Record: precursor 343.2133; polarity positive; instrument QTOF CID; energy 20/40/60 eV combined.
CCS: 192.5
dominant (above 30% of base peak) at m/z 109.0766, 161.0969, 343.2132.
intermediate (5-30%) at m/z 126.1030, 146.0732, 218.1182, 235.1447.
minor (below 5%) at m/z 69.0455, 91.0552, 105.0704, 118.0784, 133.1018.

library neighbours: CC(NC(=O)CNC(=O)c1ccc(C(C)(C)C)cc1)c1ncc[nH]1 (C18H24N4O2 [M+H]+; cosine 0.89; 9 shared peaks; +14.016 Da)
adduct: [M+H]+
neutral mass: 342.2056
formula: C19H26N4O2
smiles: CC(C)(C)c1ccc(C(=O)NCC(=O)NC(C)(C)c2ncc[nH]2)cc1
